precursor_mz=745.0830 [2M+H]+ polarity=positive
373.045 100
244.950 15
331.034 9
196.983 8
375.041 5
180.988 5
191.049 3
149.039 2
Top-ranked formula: C15H17ClN2O3S2
Top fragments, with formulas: 244.950 C9H6ClO2S2+, 180.988 C9H6ClS+
Degree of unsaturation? 8
Which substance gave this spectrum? N-(1-acetylpyrrolidin-3-yl)-5-chloro-2-methyl-1-benzothiophene-3-sulfonamide
Give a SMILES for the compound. O=C(C)N1CCC(NS(=O)(=O)c2c(C)sc3ccc(Cl)cc23)C1
Which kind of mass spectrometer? Bruker timsTOF Pro 2
Collision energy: stepped 20/40/60 eV
Collision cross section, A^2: 247.4
